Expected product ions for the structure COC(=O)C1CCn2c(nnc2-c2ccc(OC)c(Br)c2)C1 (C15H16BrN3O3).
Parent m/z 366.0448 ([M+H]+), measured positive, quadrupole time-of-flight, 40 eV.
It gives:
<peaks>
Peak: 212.0823 / 9 C12H10N3O+
Peak: 227.1056 / 22
Peak: 272.1033 / 26 C14H14N3O3+
Peak: 290.9998 / 12
Peak: 306.0239 / 63 C13H13BrN3O+
Peak: 323.0260 / 9
Peak: 351.0220 / 36 C14H14BrN3O3+
Peak: 366.0451 / 100 C15H17BrN3O3+
</peaks>
Collision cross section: 177.8
